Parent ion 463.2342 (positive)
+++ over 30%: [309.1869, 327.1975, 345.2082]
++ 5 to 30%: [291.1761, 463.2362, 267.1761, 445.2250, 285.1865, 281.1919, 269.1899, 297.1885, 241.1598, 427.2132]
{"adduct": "[M+H]+", "neutral_mass": "462.2254", "formula": "C25H34O8", "class": "Steroids and steroid derivatives / Pregnane steroids", "groups": "carboxylic acid; ester; ketone; alcohol; steroid-type tetracycle", "smiles": "C1CC2(C)C(=CC1=O)CCC1C2C(O)CC2(C)C1CCC2(O)C(=O)COC(=O)CCC(=O)O", "name": "hydrocortisone hemisuccinate", "instrument": "Orbitrap ID-X", "collision_energy": "NCE 15%"}
